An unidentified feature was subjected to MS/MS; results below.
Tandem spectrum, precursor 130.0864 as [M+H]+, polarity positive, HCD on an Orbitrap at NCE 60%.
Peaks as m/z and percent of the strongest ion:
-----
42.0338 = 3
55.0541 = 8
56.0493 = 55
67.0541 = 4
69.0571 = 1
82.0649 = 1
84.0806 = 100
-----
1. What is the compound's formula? C6H11NO2
2. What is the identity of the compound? L-pipecolate
3. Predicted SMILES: O=C(O)C1CCCCN1
4. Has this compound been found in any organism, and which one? Phaseolus vulgaris, Lunaria annua and others
